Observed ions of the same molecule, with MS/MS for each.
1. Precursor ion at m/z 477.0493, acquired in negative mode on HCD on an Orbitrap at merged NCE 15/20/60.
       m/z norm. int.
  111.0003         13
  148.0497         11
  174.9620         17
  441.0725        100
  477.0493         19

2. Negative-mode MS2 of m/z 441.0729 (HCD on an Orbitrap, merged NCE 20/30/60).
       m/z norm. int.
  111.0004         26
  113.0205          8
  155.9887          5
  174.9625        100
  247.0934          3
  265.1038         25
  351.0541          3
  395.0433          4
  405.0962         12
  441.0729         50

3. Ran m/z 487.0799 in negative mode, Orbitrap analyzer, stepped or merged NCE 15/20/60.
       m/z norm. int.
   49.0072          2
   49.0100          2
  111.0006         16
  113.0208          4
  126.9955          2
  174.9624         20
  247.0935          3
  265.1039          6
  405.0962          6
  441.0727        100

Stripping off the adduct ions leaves 442.0799 from 477.0493 as [M+Cl]-, 442.0802 from 441.0729 as [M-H]-, 442.0817 from 487.0799 as [M+HCOO]-.
Q: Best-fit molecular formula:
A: C21H21ClF2O4S
Q: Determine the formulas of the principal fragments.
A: from the [M+HCOO]- precursor, 441.0727 C21H20ClF2O4S-; 405.0962 C21H19F2O4S-; 174.9624 C6H4ClO2S-; 113.0208 C6H3F2-; 111.0006 C6H4Cl-
Q: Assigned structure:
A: O=C(O)CCC1CCC(c2cc(F)ccc2F)(S(=O)(=O)c2ccc(Cl)cc2)CC1
